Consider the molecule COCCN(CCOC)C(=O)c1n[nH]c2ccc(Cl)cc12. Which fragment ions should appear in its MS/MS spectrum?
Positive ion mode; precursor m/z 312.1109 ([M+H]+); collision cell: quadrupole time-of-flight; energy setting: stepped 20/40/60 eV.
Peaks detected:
70.065  2
102.092  9
116.037  4
123.000  6
123.995  21
134.118  3
151.006  6
178.017  15
179.001  48
180.009  11
222.043  11
280.085  100
312.111  5
Collision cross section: 170.0
